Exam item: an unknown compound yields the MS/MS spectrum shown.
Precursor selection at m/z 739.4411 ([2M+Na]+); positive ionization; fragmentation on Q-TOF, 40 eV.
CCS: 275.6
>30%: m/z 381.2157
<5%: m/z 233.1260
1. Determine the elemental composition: C21H30N2O3
2. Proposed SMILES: c1cc2c(cc1OCC(=O)N1CCCC1CN1CCOCC1)CCCC2
3. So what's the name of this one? 1-{2-[(morpholin-4-yl)methyl]pyrrolidin-1-yl}-2-(5,6,7,8-tetrahydronaphthalen-2-yloxy)ethan-1-one
